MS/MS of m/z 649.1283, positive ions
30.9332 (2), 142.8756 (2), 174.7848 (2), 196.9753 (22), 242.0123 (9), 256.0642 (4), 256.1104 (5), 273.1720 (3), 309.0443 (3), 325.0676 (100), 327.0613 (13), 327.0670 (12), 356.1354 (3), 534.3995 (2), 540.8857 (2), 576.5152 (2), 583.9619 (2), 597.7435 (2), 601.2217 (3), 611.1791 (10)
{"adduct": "[2M+H]+", "formula": "C14H16N2O3S2", "fragments": "325.0676 C14H17N2O3S2+", "smiles": "O=C1CCC(NS(=O)(=O)c2csc3ccccc23)CCN1", "instrument": "Bruker timsTOF Pro 2", "collision_energy": "stepped 20/40/60 eV", "ccs": "225.0"}
